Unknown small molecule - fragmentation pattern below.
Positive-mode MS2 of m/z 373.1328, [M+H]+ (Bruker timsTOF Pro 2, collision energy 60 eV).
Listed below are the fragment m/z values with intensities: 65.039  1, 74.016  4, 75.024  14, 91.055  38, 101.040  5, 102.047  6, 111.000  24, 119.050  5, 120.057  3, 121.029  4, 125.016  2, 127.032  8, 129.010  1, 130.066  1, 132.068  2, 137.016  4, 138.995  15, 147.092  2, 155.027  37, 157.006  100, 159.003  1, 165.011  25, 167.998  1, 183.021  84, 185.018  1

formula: C20H21ClN2O3
smiles: CC(=O)Nc1cccc2c1CCN(Cc1cc(Cl)c3c(c1)OCCO3)C2
name: N-{2-[(8-chloro-2,3-dihydro-1,4-benzodioxin-6-yl)methyl]-1,2,3,4-tetrahydroisoquinolin-5-yl}acetamide
